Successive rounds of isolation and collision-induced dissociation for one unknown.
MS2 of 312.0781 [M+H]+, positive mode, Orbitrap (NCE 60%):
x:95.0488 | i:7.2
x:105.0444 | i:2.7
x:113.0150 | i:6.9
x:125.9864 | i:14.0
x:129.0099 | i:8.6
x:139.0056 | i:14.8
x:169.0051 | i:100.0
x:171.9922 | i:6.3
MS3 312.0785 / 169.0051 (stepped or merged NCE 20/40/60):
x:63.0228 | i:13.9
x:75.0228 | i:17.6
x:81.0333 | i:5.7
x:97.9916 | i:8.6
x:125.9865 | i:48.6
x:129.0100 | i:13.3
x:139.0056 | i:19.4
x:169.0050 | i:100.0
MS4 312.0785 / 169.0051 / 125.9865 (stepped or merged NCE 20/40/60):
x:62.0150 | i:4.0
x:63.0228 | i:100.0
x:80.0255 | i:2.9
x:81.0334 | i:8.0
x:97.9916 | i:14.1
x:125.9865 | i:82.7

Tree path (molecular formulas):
C18H15ClNO2+, minus C10H9N gives C8H6ClO2+, minus C2H3O gives C6H3ClO+
What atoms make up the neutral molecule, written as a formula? C18H14ClNO2
Compound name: 5-chloro-2-methoxy-N-(2-naphthyl)benzamide
Assigned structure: COc1ccc(Cl)cc1C(=O)Nc1ccc2ccccc2c1
